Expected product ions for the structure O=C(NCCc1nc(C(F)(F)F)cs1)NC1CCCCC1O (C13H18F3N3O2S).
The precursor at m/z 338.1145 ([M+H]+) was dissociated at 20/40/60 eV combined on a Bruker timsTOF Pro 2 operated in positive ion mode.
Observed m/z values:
| m/z | RelativeIntensity | label |
| ---: | ---: | ---: |
| 79.054 | 2 | C6H7+ |
| 81.070 | 7 | C6H9+ |
| 98.097 | 14 | C6H12N+ |
| 106.976 | 6 |  |
| 116.107 | 22 | C6H14NO+ |
| 148.003 | 35 | C5H4F2NS+ |
| 160.003 | 10 | C6H4F2NS+ |
| 168.010 | 73 | C5H5F3NS+ |
| 180.010 | 9 | C6H5F3NS+ |
| 197.036 | 100 | C6H8F3N2S+ |
| 223.015 | 10 | C7H6F3N2OS+ |
| 338.115 | 15 | C13H19F3N3O2S+ |
CCS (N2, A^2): 173.6
